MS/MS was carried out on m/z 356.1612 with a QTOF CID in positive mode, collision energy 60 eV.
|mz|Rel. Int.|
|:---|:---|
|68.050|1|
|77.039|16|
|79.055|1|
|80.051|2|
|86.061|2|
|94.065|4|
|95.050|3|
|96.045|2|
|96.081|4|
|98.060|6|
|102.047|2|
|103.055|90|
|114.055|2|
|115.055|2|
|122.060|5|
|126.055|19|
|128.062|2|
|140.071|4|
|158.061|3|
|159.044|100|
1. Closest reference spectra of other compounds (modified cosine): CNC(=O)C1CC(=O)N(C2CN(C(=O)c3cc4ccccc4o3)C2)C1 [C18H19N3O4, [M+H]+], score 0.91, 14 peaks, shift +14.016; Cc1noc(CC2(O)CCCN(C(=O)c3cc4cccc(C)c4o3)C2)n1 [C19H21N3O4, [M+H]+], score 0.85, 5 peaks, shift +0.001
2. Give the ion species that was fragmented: [M+H]+
3. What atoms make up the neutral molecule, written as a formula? C19H21N3O4
4. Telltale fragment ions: 77.039 = phenyl
5. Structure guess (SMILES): C1C(N2CC(C(=O)NC)CC2=O)CN1C(=O)c1cc2cccc(C)c2o1
